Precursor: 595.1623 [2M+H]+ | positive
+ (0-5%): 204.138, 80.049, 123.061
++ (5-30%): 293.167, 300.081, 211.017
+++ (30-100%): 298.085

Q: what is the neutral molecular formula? C14H16ClNO4
Fragment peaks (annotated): 298.085 C14H17ClNO4+
Which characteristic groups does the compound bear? amide, alcohol, benzene ring, aryl chloride
2D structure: O=C(c1cc(Cl)c2c(c1)OCCCO2)N1CCC1CO
Which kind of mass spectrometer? Bruker timsTOF Pro 2
Energy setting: stepped 20/40 eV
CCS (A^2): 228.7
